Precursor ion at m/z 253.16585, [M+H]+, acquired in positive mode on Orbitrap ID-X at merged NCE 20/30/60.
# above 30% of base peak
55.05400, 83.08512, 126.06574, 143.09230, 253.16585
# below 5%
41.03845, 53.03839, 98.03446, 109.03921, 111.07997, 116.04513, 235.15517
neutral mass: 252.1586
precursor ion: C12H21N4O2+
fragments: 143.09230 C5H11N4O+, 83.08512 C6H11+, 55.05400 C4H7+
formula: C12H20N4O2
rdbe: 5
groups: amide
name: N-[3-(5-oxo-2,5-dihydro-1H-1,2,4-triazol-3-yl)propyl]cyclohexanecarboxamide
smiles: O=C(NCCCc1n[nH]c(=O)[nH]1)C1CCCCC1
